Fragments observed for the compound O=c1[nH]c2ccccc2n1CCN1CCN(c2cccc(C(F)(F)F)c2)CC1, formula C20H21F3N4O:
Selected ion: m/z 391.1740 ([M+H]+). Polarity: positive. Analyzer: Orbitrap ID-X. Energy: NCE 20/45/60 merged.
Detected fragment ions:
BIG PEAKS [30-100%]: 119.0602, 161.0708
MID-SIZE PEAKS [5-30%]: 133.0759, 391.1737
SMALL PEAKS [0-5%]: 84.0806, 172.0370, 200.0681, 257.1258
